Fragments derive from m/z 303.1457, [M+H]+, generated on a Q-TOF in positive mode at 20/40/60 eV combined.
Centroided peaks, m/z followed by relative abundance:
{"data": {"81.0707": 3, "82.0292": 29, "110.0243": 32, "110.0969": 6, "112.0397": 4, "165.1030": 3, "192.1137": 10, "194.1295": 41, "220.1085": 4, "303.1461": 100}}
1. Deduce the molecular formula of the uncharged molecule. C15H18N4O3
2. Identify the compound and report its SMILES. Cc1noc(C23CCCC2CN(C(=O)c2conc2C)C3)n1
